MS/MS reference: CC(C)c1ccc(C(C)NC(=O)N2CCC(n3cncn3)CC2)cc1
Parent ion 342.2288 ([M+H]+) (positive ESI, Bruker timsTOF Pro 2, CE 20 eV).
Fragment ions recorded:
DOMINANT (over 30%) | 147.117 / 196.120
INTERMEDIATE (5 to 30%) | 179.093
MINOR (up to 5%) | 84.081
